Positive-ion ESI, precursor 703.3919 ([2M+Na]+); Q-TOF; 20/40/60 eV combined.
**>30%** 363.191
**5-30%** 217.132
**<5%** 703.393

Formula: C18H24N6O
Smiles: CC(NC(=O)N1CCCC2CCCC21)c1nnnn1-c1ccccc1
Name: N-[1-(1-phenyl-1H-1,2,3,4-tetrazol-5-yl)ethyl]-octahydro-1H-cyclopenta[b]pyridine-1-carboxamide
